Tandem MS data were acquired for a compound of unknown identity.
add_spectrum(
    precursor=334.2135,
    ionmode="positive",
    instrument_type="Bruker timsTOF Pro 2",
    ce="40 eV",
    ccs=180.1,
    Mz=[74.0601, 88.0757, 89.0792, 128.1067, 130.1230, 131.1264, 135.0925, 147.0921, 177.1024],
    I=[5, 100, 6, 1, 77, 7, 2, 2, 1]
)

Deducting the [M+H]+ adduct from the precursor gives 334.2135 - 1.0073 = 333.2062 Da.
Accurate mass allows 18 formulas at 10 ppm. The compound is C18H27N3O3 (+2.9 ppm, 7 rings plus double bonds).
Working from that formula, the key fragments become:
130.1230 C7H16NO+, loss of C11H12N2O2
88.0757 C4H10NO+, loss of C14H18N2O2
74.0601 C3H8NO+, loss of C15H20N2O2
It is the C18H27N3O3 compound drawn as CCCCN(CCO)CC(=O)N1c2ccccc2NC(=O)CC1C.
